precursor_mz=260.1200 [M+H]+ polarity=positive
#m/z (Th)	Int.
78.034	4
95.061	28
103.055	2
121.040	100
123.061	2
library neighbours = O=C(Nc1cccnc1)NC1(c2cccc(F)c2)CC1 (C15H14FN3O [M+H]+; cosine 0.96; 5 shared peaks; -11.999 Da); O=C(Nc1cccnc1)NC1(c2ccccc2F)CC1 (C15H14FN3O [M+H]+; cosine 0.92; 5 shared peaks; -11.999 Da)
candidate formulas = C14H14FN3O (+2.4 ppm), C10H20ClF2NO2 (-9.0 ppm), C9H17N5O2S (+9.4 ppm); 15 CHNOPSFCl formulas within 10 ppm
formula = C14H14FN3O
groups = urea, benzene ring, pyridine, aryl fluoride
name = 1-[1-(3-fluorophenyl)ethyl]-3-(pyridin-3-yl)urea
smiles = CC(NC(=O)Nc1cccnc1)c1cccc(F)c1
instrument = Bruker timsTOF Pro 2
collision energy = 40 eV
ccs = 162.5
